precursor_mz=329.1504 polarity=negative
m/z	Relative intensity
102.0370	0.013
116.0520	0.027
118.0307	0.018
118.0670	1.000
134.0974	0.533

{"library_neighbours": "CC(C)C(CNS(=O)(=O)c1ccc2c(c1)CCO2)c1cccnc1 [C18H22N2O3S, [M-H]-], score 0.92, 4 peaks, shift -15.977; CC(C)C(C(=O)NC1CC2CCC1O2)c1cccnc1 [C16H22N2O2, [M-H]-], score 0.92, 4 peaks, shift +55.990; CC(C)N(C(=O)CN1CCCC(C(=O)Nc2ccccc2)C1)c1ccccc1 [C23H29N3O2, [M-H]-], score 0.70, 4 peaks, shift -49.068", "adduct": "[M-H]-", "neutral_mass": "330.1580", "candidate_formulas": "C18H22N2O4 (-0.9 ppm), C11H28ClN4O3P (-3.3 ppm), C15H23FN2O5 (-4.3 ppm), C14H29F2O2PS (-5.2 ppm), C21H24ClF (+7.9 ppm); 48 CHNOPSFCl formulas within 10 ppm", "formula": "C18H22N2O4", "groups": "ester; amide; methoxy; pyridine; furan", "smiles": "COC(=O)c1cc(CNC(=O)C(c2ccncc2)C(C)C)oc1C", "instrument": "Bruker timsTOF Pro 2", "collision_energy": "40 eV", "ccs": "186.9"}
